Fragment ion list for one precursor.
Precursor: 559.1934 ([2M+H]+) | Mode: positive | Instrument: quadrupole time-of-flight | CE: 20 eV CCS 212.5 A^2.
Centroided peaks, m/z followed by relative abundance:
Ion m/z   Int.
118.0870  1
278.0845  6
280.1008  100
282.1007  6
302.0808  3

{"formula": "C14H17NO3S", "smiles": "C1(C(=O)N(CC)CCC(=O)O)CSc2ccccc21"}
